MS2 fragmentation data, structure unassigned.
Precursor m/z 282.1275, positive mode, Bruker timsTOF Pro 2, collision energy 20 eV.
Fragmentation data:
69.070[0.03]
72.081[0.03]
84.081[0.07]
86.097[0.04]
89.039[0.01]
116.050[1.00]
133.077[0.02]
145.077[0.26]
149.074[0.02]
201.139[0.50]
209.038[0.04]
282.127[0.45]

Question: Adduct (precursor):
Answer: [M+H]+
Question: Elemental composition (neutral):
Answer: C13H19N3O2S
Question: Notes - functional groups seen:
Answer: primary amine; nitrile; sulfonamide; benzene ring
Question: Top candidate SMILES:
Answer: CCCC(N)CNS(=O)(=O)Cc1cccc(C#N)c1
